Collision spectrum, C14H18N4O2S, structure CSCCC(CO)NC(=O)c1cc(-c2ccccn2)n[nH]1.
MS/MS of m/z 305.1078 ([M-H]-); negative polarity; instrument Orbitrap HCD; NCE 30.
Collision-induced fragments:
MINOR (below 5%): [160.042, 257.102 [C13H13N4O2-]]
INTERMEDIATE (5-30%): [41.998 [CNO-], 46.995 [CH3S-], 112.039 [C5H6NO2-], 227.092 [C12H11N4O-], 239.092 [C13H11N4O-], 305.106 [C14H17N4O2S-]]
DOMINANT (above 30% of base peak): [144.055 [C8H6N3-]]
